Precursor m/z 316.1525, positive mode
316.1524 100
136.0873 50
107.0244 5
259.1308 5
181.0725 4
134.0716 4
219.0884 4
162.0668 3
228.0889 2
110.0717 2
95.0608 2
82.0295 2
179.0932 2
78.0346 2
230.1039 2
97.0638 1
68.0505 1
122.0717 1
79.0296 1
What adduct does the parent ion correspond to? [M+H]+
Mass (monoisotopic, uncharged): 315.1444
Suggest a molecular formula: C14H17N7O2
What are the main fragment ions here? 259.1308 C12H15N6O+, 219.0884 C10H11N4O2+, 181.0725 C7H9N4O2+, 162.0668 C8H8N3O+, 136.0873 C7H10N3+, 134.0716 C7H8N3+, 107.0244 C5H3N2O+
Resolved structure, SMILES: Cc1nc2n(n1)CC(Nc1c(C#N)c(=O)n(C)c(=O)n1C)CC2
Instrument: Bruker timsTOF Pro 2
Which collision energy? 20/40/60 eV combined
Collision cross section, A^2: 170.9
